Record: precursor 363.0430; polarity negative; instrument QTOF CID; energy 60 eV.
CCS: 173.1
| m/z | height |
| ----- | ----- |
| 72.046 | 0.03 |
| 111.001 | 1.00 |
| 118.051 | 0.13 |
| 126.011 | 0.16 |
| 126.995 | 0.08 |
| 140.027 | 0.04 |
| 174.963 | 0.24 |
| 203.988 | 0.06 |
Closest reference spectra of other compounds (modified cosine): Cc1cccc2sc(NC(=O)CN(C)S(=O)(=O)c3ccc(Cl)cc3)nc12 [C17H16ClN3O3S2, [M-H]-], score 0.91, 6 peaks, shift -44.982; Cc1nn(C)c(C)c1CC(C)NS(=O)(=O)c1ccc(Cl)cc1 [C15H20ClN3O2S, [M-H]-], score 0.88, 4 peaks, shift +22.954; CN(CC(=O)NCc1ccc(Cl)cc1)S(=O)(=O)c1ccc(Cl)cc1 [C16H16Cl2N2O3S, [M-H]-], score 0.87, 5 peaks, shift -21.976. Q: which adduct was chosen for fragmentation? [M-H]-. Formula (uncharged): C13H17ClN2O6S. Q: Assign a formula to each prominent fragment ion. 174.963 C6H4ClO2S-; 118.051 C4H8NO3-; 111.001 C6H4Cl-. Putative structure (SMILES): CN(CC(=O)NCC(C)(O)C(=O)O)S(=O)(=O)c1ccc(Cl)cc1. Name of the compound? 2-hydroxy-2-methyl-3-[2-(N-methyl-4-chlorobenzenesulfonamido)acetamido]propanoic acid.
